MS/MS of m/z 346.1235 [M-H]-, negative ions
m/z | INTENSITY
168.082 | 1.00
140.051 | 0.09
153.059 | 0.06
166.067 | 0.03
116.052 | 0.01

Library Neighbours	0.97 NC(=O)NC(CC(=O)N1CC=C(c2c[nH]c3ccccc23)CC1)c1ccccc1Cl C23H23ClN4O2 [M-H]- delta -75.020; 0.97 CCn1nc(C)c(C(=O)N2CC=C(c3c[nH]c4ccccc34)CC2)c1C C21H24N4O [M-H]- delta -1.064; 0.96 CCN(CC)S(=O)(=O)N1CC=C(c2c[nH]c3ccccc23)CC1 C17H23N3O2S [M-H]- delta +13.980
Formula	C17H21N3O3S
Name	3-[1-(morpholine-4-sulfonyl)-1,2,3,6-tetrahydropyridin-4-yl]-1H-indole
Smiles	O=S(=O)(N1CC=C(c2c[nH]c3ccccc23)CC1)N1CCOCC1
Instrument	Bruker timsTOF Pro 2
Collision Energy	stepped 20/40/60 eV
Ccs	179.9
